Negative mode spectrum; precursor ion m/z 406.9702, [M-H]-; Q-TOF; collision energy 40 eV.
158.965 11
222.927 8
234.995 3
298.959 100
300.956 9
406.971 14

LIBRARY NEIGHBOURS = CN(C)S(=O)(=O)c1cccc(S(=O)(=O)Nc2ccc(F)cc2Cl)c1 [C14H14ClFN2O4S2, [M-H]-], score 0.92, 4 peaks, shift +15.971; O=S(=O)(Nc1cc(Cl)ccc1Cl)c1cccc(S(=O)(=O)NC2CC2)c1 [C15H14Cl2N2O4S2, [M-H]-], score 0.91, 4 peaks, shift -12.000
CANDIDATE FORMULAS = C11H8ClF2N6O3PS (+0.5 ppm), C14H14Cl2N2O4S2 (+0.7 ppm), C16H4F4N4OS2 (+3.0 ppm); 256 CHNOPSFCl formulas within 10 ppm
FORMULA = C14H14Cl2N2O4S2
PRECURSOR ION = C14H13Cl2N2O4S2-
SMILES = CN(C)S(=O)(=O)c1cccc(S(=O)(=O)Nc2cc(Cl)ccc2Cl)c1
